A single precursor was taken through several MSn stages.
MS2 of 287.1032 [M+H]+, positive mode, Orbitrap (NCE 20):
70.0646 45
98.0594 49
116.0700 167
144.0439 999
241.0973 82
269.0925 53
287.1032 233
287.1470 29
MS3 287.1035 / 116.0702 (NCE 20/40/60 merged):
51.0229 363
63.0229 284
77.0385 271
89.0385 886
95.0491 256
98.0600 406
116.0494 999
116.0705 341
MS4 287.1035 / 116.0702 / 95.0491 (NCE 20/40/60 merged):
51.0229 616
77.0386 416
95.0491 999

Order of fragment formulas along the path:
C15H15N2O4+, minus C10H5NO2 gives C5H10NO2+
Formula	C15H14N2O4
Smiles	c1(C(=O)N2CCC(C(=O)O)C2)cc(-c2ccccc2)no1
